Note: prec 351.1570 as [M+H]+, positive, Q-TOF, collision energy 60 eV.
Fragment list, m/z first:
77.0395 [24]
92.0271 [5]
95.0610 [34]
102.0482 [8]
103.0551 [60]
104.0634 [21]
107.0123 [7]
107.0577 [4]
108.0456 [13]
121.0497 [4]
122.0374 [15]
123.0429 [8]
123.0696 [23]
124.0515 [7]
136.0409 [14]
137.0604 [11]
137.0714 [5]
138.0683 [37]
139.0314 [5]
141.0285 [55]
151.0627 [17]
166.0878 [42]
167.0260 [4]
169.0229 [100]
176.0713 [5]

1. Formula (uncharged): C17H22N2O6
2. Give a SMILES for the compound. COc1cc(OC)cc(N2CC(C(=O)N(C)CCC(=O)O)CC2=O)c1
3. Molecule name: 3-{1-[1-(3,5-dimethoxyphenyl)-5-oxopyrrolidin-3-yl]-N-methylformamido}propanoic acid
